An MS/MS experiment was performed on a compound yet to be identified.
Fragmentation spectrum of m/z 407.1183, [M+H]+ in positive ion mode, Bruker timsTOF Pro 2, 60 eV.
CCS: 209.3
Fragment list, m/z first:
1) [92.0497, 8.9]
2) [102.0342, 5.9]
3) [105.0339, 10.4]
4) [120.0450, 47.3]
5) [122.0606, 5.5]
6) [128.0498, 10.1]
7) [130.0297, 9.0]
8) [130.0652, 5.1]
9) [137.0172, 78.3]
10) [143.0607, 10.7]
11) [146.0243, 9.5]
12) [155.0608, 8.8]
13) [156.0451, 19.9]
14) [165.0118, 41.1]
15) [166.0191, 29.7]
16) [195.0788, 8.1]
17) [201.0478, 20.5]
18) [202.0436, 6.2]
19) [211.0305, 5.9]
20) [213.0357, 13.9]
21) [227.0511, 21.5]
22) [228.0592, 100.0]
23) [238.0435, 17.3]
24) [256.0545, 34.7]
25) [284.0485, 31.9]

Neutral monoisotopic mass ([M+H]+): 407.1183 - 1.0073 = 406.1110 Da
Taking C21H18N4O3S from the 202 candidates at 10 ppm (+2.6 ppm error, RDBE 15).
Working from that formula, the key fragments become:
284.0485 C14H10N3O2S+, loss of C7H9NO
256.0545 C13H10N3OS+, loss of C8H9NO2
228.0592 C12H10N3S+, loss of C9H9NO3
166.0191 C7H6N2OS+, loss of C14H13N2O2
165.0118 C7H5N2OS+, loss of C14H14N2O2
137.0172 C6H5N2S+, loss of C15H14N2O3
120.0450 C7H6NO+, loss of C14H13N3O2S
Note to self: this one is COc1ccc(NC(=O)c2ccc(NCc3cc(=O)n4ccsc4n3)cc2)cc1, C21H18N4O3S.
